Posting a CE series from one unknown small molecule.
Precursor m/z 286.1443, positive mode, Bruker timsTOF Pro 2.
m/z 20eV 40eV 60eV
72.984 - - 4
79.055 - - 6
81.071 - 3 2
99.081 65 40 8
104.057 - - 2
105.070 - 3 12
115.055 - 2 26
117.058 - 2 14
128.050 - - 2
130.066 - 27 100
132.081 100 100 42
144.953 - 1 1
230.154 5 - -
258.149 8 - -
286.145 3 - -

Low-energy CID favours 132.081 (C9H10N+), whereas high-energy CID favours 130.066 (C9H8N+).
1. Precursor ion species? [M+H-NH3]+
2. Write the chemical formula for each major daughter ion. 132.081 C9H10N+, 130.066 C9H8N+, 117.058 C8H7N+, 115.055 C9H7+, 105.070 C8H9+, 99.081 C6H11O+
3. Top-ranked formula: C17H22N2O3
4. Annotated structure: CC1CC(C)C(C(=O)N2Cc3ccccc3CC2C(N)=O)O1
